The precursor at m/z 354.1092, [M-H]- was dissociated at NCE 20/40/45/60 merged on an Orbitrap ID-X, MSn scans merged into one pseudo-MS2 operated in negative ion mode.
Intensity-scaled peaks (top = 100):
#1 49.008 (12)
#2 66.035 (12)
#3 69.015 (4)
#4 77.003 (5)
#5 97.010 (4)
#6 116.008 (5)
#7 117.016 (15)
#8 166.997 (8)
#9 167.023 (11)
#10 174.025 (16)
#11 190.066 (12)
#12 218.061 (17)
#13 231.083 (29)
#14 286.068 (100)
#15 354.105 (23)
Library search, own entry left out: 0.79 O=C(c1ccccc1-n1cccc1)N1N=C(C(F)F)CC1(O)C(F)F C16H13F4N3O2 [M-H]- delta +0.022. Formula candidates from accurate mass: C19H18FN3OS (+2.9 ppm), C11H14FN9O4 (+3.4 ppm), C19H21N3S2 (-3.4 ppm), C11H14F5N7O (-4.3 ppm); 41 CHNOPSFCl formulas within 5 ppm. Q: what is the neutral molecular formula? C19H18FN3OS. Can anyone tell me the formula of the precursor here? C19H17FN3OS-. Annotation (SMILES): C(=O)(c1ccc(F)cc1)c1sc2nc3c(cc2c1N)CN(CC)CC3.
